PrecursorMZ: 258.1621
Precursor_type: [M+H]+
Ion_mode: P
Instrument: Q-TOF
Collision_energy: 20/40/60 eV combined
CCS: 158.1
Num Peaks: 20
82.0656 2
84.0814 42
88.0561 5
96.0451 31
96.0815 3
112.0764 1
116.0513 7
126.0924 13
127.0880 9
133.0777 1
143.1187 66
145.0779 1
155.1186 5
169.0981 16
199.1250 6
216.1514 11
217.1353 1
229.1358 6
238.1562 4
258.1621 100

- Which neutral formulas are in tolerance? C14H24ClNO (+0.7 ppm), C13H24NO2P (+1.4 ppm), C12H20FN3O2 (+3.4 ppm), C15H19N3O (+7.8 ppm); 7 CHNOPSFCl formulas within 10 ppm
- Proposed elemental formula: C12H20FN3O2
- Structural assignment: CC(=O)NC1CCCN(C(=O)C2(F)CCNC2)C1
- Molecule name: N-[1-(3-fluoropyrrolidine-3-carbonyl)piperidin-3-yl]acetamide
